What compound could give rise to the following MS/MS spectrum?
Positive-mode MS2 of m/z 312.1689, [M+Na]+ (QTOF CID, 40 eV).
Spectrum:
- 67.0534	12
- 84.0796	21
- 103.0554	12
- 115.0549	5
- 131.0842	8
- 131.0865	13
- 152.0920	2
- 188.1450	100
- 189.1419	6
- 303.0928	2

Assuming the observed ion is [M+Na]+, M is 312.1689 - 22.9892 = 289.1797 Da.
Filtering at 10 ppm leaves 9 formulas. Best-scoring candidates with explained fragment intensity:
C9H23N9S -0.1 ppm, 15%
C13H24FN3O3 -1.7 ppm, 15%
C16H23N3O2 +2.3 ppm, 87%
C11H24ClN7 +5.2 ppm, 15%
C9H20FN9O +7.6 ppm, 78%
The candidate C16H23N3O2 wins on explained fragment intensity; error +2.3 ppm, RDBE 7.
Fragment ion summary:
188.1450 C13H18N+, loss of C3H5N2NaO2
131.0865 C10H11+, loss of C6H12N3NaO2
103.0554 C8H7+, loss of C8H16N3NaO2
84.0796 C5H10N+, loss of C11H13N2NaO2; tetrahydropyridinium (piperidine type)
67.0534 C5H7+, loss of C11H16N3NaO2
The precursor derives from 3-methyl-1-[2-(4-phenylpiperidin-1-yl)propanoyl]urea (C16H23N3O2), SMILES CNC(=O)NC(=O)C(C)N1CCC(c2ccccc2)CC1.
